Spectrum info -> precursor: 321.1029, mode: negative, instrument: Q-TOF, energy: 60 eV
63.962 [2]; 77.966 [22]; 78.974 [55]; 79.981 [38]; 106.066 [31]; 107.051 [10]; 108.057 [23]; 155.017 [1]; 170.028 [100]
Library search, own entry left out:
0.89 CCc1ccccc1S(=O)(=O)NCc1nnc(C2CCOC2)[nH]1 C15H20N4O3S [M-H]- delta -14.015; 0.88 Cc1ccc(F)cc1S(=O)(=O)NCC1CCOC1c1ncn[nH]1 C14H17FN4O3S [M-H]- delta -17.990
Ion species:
[M-H]-
Top-ranked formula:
C14H18N4O3S
Can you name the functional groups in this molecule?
sulfonamide; benzene ring
Output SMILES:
Cc1ccccc1S(=O)(=O)NCC1CCOC1c1ncn[nH]1
